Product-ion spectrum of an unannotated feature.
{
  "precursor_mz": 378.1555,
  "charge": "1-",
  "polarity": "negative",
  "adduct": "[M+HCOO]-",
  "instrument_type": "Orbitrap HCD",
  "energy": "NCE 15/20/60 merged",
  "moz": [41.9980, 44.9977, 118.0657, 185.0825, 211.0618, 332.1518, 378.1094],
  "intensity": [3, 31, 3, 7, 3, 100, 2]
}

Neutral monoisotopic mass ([M+HCOO]-): 378.1555 - 44.9982 = 333.1573 Da
Searched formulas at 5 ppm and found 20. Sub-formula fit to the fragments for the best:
C13H23F4NO4 +2.9 ppm, 30%
C19H27NS2 -3.6 ppm, 28%
C15H24FNO6 -4.4 ppm, 32%
C11H20F5N5O -4.5 ppm, 91%
C19H19N5O -5.0 ppm, 100%
The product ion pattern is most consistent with C19H19N5O (mass error -5.0 ppm, RDBE 13).
Interpreting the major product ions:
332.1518 C19H18N5O-, loss of formic acid from the adduct (CH2O2)
211.0618 C11H7N4O-, loss of C9H13NO2
185.0825 C10H9N4-, loss of C10H11NO3
118.0657 C8H8N-, loss of C12H12N4O3
41.9980 CNO-, loss of C19H20N4O2; cyanate
Matched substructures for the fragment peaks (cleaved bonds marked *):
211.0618 *C(=O)Nc1ccc(Nc2ncccn2)cc1
185.0825 *Nc1ccc(Nc2ncccn2)cc1
118.0657 *CCc1cncc(C)c1
These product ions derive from Cc1cncc(CCC(=O)Nc2ccc(Nc3ncccn3)cc2)c1, molecular formula C19H19N5O.
